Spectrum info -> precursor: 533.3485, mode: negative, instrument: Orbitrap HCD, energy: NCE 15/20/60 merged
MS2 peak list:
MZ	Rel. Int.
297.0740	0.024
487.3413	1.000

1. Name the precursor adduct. [M+HCOO]-
2. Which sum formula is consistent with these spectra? C30H48O5
3. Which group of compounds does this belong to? Prenol lipids / Triterpenoids
4. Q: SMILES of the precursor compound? CC1(C)CCC2(C(=O)O)CCC3(C)C(=CCC4C5(C)CCC(O)C(C)(CO)C5C(O)CC43C)C2C1
5. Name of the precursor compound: Uncargenin C
